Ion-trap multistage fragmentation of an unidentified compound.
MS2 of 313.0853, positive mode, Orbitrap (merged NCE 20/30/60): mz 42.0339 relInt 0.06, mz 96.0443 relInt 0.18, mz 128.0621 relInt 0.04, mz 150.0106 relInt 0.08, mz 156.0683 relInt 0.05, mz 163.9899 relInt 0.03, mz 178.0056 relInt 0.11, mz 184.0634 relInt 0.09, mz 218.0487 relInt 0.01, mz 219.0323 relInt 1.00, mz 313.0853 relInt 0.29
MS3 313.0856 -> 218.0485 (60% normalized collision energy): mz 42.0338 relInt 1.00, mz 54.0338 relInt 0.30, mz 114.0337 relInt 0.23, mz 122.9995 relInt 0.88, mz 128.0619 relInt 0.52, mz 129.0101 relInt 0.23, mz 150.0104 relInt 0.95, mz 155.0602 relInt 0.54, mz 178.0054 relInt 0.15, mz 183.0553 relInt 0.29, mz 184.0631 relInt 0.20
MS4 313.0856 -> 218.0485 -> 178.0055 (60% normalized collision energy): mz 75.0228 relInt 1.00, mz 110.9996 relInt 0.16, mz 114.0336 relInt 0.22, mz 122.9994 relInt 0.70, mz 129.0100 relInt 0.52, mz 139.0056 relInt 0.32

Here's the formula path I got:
C16H14ClN4O+ -(C5H5NO)-> C11H9ClN3+
{"adduct": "[M+H]+", "formula": "C16H13ClN4O", "smiles": "Cn1cc(C(=O)Nc2ccncc2)c(-c2ccccc2Cl)n1"}
